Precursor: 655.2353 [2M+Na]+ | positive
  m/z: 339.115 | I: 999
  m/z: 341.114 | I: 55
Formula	C17H20N2O2S
Instrument	Bruker timsTOF Pro 2
Collision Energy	40 eV
Ccs	247.6
